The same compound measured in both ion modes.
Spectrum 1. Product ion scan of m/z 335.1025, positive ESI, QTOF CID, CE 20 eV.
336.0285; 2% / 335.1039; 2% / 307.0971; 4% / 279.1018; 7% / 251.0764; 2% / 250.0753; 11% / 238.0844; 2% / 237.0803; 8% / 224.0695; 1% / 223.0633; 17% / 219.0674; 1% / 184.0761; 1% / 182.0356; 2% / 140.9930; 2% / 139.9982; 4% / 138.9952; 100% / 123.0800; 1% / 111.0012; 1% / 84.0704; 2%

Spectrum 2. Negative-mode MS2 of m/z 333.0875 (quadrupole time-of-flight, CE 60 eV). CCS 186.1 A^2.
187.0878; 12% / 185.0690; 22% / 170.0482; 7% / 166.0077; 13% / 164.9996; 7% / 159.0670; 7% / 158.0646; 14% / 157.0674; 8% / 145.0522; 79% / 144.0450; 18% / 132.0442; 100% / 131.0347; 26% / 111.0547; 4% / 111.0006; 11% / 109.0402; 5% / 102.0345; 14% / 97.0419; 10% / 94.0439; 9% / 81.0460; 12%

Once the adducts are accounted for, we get 334.0952 from 335.1025 as [M+H]+; 334.0948 from 333.0875 as [M-H]-.
Formula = C14H15ClN6O2
Fragments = from the [M+H]+ precursor, 237.0803 C12H14ClN2O+; 223.0633 C11H12ClN2O+; 138.9952 C7H4ClO+
Smiles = O=C(Cn1cnnn1)N1CCN(C(=O)c2cccc(Cl)c2)CC1
